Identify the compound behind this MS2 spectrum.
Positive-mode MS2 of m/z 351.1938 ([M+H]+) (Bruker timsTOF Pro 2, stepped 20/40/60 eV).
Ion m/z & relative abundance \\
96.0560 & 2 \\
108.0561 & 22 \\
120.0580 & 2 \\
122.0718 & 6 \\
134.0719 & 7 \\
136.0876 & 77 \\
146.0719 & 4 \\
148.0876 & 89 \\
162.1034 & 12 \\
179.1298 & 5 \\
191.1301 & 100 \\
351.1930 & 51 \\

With [M+H]+ as the ion type, we get M = 351.1938 - 1.0073 = 350.1865.
Elemental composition C19H22N6O (+2.9 ppm, RDBE 12), picked from 41 formulas within 10 ppm.
Here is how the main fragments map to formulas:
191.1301 C10H15N4+, loss of C9H8N2O
179.1298 C9H15N4+, loss of C10H8N2O
162.1034 C9H12N3+, loss of C10H11N3O
148.0876 C8H10N3+, loss of C11H13N3O
146.0719 C8H8N3+, loss of C11H15N3O
136.0876 C7H10N3+, loss of C12H13N3O
134.0719 C7H8N3+, loss of C12H15N3O
122.0718 C6H8N3+, loss of C13H15N3O
108.0561 C5H6N3+, loss of C14H17N3O
Substructure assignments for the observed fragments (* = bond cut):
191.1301 *CN1CCCN(c2cccnn2)CC1
179.1298 *N1CCCN(c2cccnn2)CC1
162.1034 *CCCN(CC*)c1cccnn1
The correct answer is 1-[2-(3-phenyl-1,2,4-oxadiazol-5-yl)ethyl]-4-(pyridazin-3-yl)-1,4-diazepane, C19H22N6O, SMILES c1ccc(-c2noc(CCN3CCCN(c4cccnn4)CC3)n2)cc1.
